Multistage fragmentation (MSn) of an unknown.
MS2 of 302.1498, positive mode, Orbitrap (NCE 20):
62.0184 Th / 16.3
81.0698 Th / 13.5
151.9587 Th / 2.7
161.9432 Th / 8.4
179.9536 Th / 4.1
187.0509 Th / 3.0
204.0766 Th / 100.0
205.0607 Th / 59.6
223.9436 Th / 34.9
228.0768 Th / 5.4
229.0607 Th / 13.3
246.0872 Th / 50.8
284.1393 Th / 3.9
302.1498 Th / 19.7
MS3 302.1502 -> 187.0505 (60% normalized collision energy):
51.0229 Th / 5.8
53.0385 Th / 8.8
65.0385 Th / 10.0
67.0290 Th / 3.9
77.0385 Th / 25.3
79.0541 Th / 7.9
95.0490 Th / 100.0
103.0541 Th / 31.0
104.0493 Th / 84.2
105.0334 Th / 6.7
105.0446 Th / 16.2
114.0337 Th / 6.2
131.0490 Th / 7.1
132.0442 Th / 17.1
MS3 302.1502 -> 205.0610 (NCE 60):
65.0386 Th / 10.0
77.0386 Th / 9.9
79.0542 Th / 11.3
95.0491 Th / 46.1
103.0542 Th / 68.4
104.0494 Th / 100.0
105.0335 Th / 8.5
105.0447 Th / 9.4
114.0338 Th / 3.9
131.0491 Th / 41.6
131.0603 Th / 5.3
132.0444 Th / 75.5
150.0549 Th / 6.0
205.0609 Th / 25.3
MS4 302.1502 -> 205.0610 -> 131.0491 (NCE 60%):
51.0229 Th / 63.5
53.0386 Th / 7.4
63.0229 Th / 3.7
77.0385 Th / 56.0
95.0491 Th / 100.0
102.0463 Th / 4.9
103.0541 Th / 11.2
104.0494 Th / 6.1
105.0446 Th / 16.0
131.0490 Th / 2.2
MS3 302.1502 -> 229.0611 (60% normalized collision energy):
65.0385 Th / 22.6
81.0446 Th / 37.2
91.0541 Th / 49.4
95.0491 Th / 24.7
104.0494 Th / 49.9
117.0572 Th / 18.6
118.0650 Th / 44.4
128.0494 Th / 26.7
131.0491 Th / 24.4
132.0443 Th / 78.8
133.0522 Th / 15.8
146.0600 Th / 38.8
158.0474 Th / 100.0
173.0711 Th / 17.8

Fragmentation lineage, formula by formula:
C16H20N3O3+ -(C6H13NO)-> C10H7N2O2+
C16H20N3O3+ -(C4H11N)-> C12H9N2O3+
1. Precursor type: [M+H]+
2. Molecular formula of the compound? C16H19N3O3
3. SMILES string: CC1(C)CC(NC(=O)c2cc(-c3ccccc3O)n[nH]2)CO1
